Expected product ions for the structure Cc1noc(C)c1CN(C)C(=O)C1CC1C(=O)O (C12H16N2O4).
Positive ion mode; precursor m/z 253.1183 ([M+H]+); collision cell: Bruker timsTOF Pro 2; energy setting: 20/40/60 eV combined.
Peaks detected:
144.065 / 12; 126.055 / 44; 113.023 / 11; 110.060 / 100; 98.059 / 9; 68.050 / 51
Collision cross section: 155.8
